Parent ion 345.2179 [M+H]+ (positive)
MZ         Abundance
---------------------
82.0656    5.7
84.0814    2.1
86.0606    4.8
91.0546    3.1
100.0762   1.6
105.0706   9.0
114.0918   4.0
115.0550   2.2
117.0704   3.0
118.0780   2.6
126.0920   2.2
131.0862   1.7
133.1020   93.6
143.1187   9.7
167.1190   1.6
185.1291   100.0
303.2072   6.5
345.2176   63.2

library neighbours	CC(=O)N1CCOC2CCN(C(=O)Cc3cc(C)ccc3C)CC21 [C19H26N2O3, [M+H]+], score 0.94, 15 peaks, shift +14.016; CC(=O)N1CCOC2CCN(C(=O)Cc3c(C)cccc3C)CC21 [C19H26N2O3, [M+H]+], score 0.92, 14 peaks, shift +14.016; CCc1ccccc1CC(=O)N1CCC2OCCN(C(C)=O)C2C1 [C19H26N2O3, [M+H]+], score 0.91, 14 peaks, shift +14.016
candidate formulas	C12H30ClFN6O2 (+1.0 ppm), C20H28N2O3 (+1.8 ppm), C19H33ClO3 (-3.5 ppm), C14H30F2N2O5 (-4.8 ppm); 27 CHNOPSFCl formulas within 10 ppm
formula	C20H28N2O3
smiles	c1c(C)cc(C)c(CC(=O)N2CCC3OCCN(C(C)=O)C3C2)c1C
instrument	Bruker timsTOF Pro 2
collision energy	20/40/60 eV combined
ccs	184.9
